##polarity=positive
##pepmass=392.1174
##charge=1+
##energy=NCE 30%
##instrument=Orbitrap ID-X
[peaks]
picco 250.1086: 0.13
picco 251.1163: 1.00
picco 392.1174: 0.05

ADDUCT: [M+H]+
FORMULA: C20H17N5O2S
FRAGMENTS: 250.1086 C14H12N5+
SMILES: Nc1ccc(Nc2nc3ccccc3nc2NS(=O)(=O)c2ccccc2)cc1
